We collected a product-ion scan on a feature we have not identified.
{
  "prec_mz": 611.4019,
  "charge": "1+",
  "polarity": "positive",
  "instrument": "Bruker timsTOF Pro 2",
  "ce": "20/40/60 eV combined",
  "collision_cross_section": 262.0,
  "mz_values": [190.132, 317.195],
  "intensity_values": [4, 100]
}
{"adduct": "[2M+Na]+", "formula": "C15H26N4O2", "smiles": "Cn1nc(CC(C)(C)C)cc1NC(=O)NCC1CCCO1"}
